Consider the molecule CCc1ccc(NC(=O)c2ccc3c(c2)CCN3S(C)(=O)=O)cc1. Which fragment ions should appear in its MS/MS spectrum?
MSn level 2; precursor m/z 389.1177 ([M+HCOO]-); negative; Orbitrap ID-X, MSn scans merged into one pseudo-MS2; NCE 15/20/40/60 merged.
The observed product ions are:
44.9976; 9 | 115.0428; 2 C8H5N- | 116.0506; 46 C8H6N- | 181.0200; 4 C8H7NO2S- | 196.0437; 21 C9H10NO2S- | 237.1154; 4 | 261.1031; 2 | 263.1183; 73 C17H15N2O- |
264.1264; 81 C17H16N2O- | 343.1118; 100 C18H19N2O3S-
